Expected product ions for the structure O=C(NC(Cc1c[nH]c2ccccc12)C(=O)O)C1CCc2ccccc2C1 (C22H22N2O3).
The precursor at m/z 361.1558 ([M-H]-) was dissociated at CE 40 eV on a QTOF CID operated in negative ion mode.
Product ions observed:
[74.0244, 20] (C2H4NO2-); [116.0510, 45] (C8H6N-); [174.0919, 100] (C11H12NO-); [186.0921, 20] (C12H12NO-); [188.1078, 59] (C12H14NO-); [203.0823, 36] (C11H11N2O2-); [214.0873, 39] (C13H12NO2-); [232.0970, 26] (C13H14NO3-)
